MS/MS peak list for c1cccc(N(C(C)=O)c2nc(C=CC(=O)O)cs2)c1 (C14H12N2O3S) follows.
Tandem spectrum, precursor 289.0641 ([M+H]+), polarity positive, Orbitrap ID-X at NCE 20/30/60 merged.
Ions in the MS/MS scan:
82.028: 14,
92.049: 6,
126.001: 21,
201.048: 6,
203.064: 8,
229.043: 25,
247.054: 100,
289.064: 22
